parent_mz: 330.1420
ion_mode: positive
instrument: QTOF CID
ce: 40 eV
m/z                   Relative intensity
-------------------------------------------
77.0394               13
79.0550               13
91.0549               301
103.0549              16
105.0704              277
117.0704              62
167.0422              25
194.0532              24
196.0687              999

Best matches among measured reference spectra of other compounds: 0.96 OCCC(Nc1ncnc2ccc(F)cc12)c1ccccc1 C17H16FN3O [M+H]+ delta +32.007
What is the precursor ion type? [M+H]+
Formula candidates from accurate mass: C9H20FN5O7 (+0.1 ppm), C18H17F2N3O (+2.3 ppm), C12H22ClF2N3O3 (+9.0 ppm), C9H21ClFN7O3 (-9.5 ppm); 45 CHNOPSFCl formulas within 10 ppm
What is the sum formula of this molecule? C18H17F2N3O
Interpreted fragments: 196.0687 C9H8F2N3+, 117.0704 C9H9+, 105.0704 C8H9+
Assigned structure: CN(c1ncnc2cc(F)c(F)cc12)C(CCO)c1ccccc1
